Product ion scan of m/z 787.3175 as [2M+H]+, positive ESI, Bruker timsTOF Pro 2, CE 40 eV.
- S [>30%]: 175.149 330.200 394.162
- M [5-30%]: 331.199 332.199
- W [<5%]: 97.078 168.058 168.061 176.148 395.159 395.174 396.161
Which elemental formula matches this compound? C19H27N3O2S2
Which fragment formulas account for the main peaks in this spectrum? 175.149 C13H19+
Proposed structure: Cc1cc(C(C)(C)C)cc(C)c1CS(=O)(=O)c1nnc(N2CCCC2)s1
